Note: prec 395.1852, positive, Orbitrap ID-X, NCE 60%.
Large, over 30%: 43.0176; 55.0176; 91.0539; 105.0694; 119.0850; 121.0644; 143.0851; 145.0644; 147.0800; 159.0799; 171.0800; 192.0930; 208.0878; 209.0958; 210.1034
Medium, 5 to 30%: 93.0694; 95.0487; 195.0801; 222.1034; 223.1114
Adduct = [M+H]+
Neutral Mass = 394.1792
Formula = C21H27FO6
Fragments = 171.0800 C12H11O+; 147.0800 C10H11O+; 121.0644 C8H9O+
Name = triamcinolone
Smiles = CC12C=CC(=O)C=C1CCC1C3CC(O)C(O)(C(=O)CO)C3(C)CC(O)C12F
